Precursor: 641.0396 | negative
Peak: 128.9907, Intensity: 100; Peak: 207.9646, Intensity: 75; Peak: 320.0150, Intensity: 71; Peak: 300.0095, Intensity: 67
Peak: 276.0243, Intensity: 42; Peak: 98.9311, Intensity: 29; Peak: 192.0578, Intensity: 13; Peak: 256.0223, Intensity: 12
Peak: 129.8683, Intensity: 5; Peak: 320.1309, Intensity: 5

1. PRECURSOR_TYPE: [2M-H]-
2. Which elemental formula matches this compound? C12H13ClFNO4S
3. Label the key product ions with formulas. 207.9646 C6H4ClFNO2S-, 128.9907 C6H3ClF-
4. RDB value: 6
5. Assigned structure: O=C(O)C1CCN(S(=O)(=O)c2c(F)cccc2Cl)CC1
6. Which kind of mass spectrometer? Bruker timsTOF Pro 2
7. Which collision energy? 60 eV
8. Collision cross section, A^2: 221.5
